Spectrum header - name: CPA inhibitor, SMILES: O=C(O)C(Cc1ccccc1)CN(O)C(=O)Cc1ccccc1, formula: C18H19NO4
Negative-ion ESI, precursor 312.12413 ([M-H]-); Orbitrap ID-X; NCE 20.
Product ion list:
peak_mz: [194.08166,91.05492,135.04483,161.06049,150.05574,312.12326]
y: [1.000,0.605,0.414,0.189,0.110,0.058]
annotation: ["C10H12NO3-","C7H7-","C8H7O2-","C10H9O2-","C8H8NO2-","C18H18NO4-"]
